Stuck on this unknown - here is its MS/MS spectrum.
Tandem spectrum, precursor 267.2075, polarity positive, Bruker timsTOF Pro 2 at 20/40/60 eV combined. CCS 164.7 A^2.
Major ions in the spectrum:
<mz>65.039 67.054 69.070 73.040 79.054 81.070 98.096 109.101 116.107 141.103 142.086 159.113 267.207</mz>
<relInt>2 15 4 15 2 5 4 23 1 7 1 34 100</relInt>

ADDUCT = [M+H]+
PRECURSOR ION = C15H27N2O2+
FORMULA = C15H26N2O2
RDBE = 4
SMILES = C(=O)(NC1CCCC2(CC2)C1)N1CC(C(C)(C)O)C1
NAME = 3-(2-hydroxypropan-2-yl)-N-{spiro[2.5]octan-5-yl}azetidine-1-carboxamide
